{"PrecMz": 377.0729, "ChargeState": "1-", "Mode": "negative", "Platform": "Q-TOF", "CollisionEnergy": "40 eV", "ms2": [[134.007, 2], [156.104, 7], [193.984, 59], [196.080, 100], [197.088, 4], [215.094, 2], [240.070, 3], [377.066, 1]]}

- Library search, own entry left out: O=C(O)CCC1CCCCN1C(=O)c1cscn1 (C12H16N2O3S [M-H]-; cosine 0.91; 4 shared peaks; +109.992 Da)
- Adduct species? [M-H]-
- Neutral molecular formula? C18H19ClN2O3S
- Can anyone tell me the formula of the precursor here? C18H18ClN2O3S-
- Anyone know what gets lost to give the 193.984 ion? C9H13NO3
- RDBE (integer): 10
- Which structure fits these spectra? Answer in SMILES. O=C(O)CCC1CCCN(C(=O)c2csc(-c3ccccc3Cl)n2)C1
